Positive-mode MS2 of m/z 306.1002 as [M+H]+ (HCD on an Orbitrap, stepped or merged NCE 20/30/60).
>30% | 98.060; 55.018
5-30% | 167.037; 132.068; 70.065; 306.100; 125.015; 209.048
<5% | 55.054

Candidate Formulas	C15H16ClN3O2 (-0.6 ppm), C12H19NO6S (-1.3 ppm), C12H20Cl2F3N (+1.4 ppm), C11H14F3N5S (+2.4 ppm), C9H16F4N3O2P (+4.3 ppm); 21 CHNOPSFCl formulas within 5 ppm
Formula	C15H16ClN3O2
Diagnostic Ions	125.015 = chlorobenzyl
Smiles	O=C1CCCC(Cc2nc(Cc3cccc(Cl)c3)no2)N1
